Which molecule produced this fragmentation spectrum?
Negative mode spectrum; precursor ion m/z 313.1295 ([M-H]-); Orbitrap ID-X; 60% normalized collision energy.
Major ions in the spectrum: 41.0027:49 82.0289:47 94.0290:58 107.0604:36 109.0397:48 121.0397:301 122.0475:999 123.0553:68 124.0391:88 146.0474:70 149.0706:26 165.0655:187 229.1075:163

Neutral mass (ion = [M-H]-): 313.1295 + 1.0073 = 314.1368 Da.
Tolerance 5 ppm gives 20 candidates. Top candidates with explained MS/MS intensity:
C10H19N8O2P -0.3 ppm, 100%
C11H19ClN8O -0.8 ppm, 87%
C9H15FN10O2 +1.4 ppm, 100%
C16H18N4O3 -3.5 ppm, 100%
Rather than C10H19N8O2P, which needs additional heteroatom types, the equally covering C16H18N4O3 is selected (-3.5 ppm, RDBE 10).
Proposed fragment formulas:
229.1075 C12H13N4O-, loss of C4H4O2
165.0655 C8H9N2O2-, loss of C8H8N2O
146.0474 C8H6N2O-, loss of C8H11N2O2
123.0553 C6H7N2O-, loss of C10H10N2O2
122.0475 C6H6N2O-, loss of C10H11N2O2
121.0397 C6H5N2O-, loss of C10H12N2O2
41.0027 C2HO-, loss of C14H16N4O2
Substructures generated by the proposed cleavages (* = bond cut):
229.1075 *Nc1ccc(Oc2ccc(N*)c(N)c2)cc1N
Identified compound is N-{4-[4-(acetylamino)-3-aminophenoxy]-2-aminophenyl}acetamide; C16H18N4O3; CC(=O)Nc1ccc(Oc2ccc(NC(C)=O)c(N)c2)cc1N
